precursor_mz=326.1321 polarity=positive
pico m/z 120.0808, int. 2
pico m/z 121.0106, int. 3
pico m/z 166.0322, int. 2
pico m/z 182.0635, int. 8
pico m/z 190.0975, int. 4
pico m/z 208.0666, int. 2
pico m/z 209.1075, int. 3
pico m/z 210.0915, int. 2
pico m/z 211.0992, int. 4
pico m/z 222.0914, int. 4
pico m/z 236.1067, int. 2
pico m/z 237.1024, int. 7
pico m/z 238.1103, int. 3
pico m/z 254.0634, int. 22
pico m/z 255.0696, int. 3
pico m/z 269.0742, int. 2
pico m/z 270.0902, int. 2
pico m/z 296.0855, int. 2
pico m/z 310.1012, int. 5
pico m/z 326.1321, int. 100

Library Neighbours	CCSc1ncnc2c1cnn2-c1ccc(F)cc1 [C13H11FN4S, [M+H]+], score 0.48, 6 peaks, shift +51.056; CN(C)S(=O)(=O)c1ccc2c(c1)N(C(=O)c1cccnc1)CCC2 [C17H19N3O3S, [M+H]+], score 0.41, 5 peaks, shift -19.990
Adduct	[M+H]+
Neutral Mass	325.1249
Formula	C18H19N3OS
Fragments	310.1012 C17H16N3OS+
Smiles	CNc1nc(-c2ccccc2)c(-c2ncc(C)c(OC)c2C)s1
Instrument	Orbitrap ID-X
Collision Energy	merged NCE 20/45/60
